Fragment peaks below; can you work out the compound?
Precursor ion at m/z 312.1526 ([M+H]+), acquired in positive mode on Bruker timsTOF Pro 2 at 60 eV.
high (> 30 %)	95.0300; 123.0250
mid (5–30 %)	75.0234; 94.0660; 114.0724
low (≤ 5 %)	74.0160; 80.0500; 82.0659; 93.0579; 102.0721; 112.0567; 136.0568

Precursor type [M+H]+; M(neutral) = 312.1526 - 1.0073 = 311.1453 Da.
Formula: C15H19F2N3O2, +2.5 ppm, RDBE 7 (one of 27 candidates at 10 ppm).
The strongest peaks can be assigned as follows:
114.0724 C6H9FN+, loss of C9H11FN2O2
82.0659 C5H8N+, loss of C10H12F2N2O2
80.0500 C5H6N+, loss of C10H14F2N2O2
75.0234 C6H3+, loss of C9H17F2N3O2
Putative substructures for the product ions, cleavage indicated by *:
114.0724 *CC1CC(F)CN1C*
75.0234 *c1ccccc1*
Annotation: CN(CC1CC(F)CN1CC(N)=O)C(=O)c1ccccc1F, C15H19F2N3O2
